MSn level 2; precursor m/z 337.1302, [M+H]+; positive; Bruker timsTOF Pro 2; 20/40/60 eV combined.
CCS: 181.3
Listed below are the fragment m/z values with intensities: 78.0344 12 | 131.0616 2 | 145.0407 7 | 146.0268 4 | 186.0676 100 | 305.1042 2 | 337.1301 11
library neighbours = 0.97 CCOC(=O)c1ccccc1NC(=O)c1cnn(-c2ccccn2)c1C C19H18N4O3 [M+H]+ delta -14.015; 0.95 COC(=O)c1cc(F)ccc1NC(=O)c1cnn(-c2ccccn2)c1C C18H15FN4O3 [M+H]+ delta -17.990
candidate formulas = C18H16N4O3 (+2.0 ppm), C11H24F3N2O2PS (-5.6 ppm), C13H16F4N4O2 (+5.9 ppm), C12H24ClF3N2OS (-6.2 ppm), C12H21ClN4O5 (+8.6 ppm); 67 CHNOPSFCl formulas within 10 ppm
formula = C18H16N4O3
fragments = 186.0676 C10H8N3O+, 78.0344 C5H4N+
smiles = COC(=O)c1ccccc1NC(=O)c1cnn(-c2ccccn2)c1C
